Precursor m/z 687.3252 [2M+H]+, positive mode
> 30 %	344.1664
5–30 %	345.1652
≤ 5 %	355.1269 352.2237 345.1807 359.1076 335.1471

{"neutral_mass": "343.1584", "formula": "C20H22FNO3", "instrument": "Bruker timsTOF Pro 2", "collision_energy": "20 eV", "ccs": "246.8"}
